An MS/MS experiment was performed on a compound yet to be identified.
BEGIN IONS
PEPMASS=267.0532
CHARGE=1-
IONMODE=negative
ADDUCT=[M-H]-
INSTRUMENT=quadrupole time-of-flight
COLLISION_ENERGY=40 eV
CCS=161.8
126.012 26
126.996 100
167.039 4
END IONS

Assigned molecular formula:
C12H13ClN2O3
Give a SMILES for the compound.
O=C1CC(NC(=O)COc2ccc(Cl)cc2)CN1
